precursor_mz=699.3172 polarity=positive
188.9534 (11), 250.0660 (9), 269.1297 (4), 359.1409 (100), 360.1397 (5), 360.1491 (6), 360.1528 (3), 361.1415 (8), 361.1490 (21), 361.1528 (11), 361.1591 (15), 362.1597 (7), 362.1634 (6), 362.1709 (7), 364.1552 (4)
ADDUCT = [2M+Na]+
FORMULA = C20H22N2O3
FRAGMENTS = 361.1528 C20H22N2NaO3+
GROUPS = amide; benzene ring; pyridine
SMILES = CC1Cc2ccccc2N(C(=O)c2ccnc(OC3CCOC3)c2)C1
INSTRUMENT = Bruker timsTOF Pro 2
COLLISION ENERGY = 60 eV
CCS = 264.8
